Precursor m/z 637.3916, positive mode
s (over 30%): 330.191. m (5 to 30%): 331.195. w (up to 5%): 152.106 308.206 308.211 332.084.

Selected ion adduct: [2M+Na]+
Mass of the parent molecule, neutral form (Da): 307.2008
Molecular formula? C15H25N5O2
Which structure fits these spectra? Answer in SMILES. CCCC1(NC(=O)NC2CCc3nc(C)nn3C2)CCOC1
Instrument: Bruker timsTOF Pro 2
CE: 60 eV
Collision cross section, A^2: 238.3
